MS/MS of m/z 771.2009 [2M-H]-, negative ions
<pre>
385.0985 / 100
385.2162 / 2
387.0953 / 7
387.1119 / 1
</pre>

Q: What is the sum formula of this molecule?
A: C18H18N4O4S
Q: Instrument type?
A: Bruker timsTOF Pro 2
Q: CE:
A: 20 eV
Q: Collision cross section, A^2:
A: 268.9
